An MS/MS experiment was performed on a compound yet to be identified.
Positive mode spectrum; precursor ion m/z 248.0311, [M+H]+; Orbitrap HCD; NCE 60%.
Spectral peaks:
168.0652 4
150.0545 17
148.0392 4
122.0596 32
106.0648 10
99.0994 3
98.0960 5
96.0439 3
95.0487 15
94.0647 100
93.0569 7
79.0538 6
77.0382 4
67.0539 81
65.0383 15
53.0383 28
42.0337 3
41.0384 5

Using [M+H]+, the arithmetic 248.0311 - 1.0073 gives 247.0238 Da for M.
15 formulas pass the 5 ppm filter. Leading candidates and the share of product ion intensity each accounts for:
C9H11FNO2PS +2.5 ppm, 98%
C8H10NO6P -3.0 ppm, 98%
C9H10ClNO5 -3.8 ppm, 97%
C8H7F2N3O2S +4.5 ppm, 97%
Equal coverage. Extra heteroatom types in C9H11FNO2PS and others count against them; C8H10NO6P stands (-3.0 ppm, RDBE 5).
Explained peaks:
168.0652 C8H10NO3+, loss of metaphosphoric acid (HO3P)
150.0545 C8H8NO2+, loss of phosphoric acid (H3O4P)
148.0392 C8H6NO2+, loss of H5O4P
122.0596 C7H8NO+, loss of CH3O5P
106.0648 C7H8N+, loss of CH3O6P
94.0647 C6H8N+, loss of C2H3O6P
93.0569 C6H7N+, loss of C2H4O6P
Substructures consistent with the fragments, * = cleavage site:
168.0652 *OCc1cnc(C)c(O)c1C=O
150.0545 *Cc1cnc(C)c(O)c1C=O
148.0392 *Cc1cnc(C)c(O)c1C=O
122.0596 *Cc1cnc(C)c(O)c1*
Where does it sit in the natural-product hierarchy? Alkaloids > Nicotinic acid alkaloids > Pyridine alkaloids
Identity: pyridoxal phosphate, C8H10NO6P, structure C(OP(=O)(O)O)c1cnc(C)c(O)c1C=O.
